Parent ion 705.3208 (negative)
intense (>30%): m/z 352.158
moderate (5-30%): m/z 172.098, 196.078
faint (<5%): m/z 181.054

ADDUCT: [2M-H]-
FORMULA: C18H24FNO5
FRAGMENTS: 196.078 C10H11FNO2-, 181.054 C9H8FNO2-, 172.098 C8H14NO3-
GROUPS: carboxylic acid, amide, methoxy, benzene ring, aryl fluoride
NAME: 3-[3-(3-fluoro-4-methoxyphenyl)propanamido]-2-(oxan-4-yl)propanoic acid
SMILES: C1(C(CNC(=O)CCc2ccc(OC)c(F)c2)C(=O)O)CCOCC1
INSTRUMENT: Bruker timsTOF Pro 2
COLLISION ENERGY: 20/40/60 eV combined
CCS: 257.1
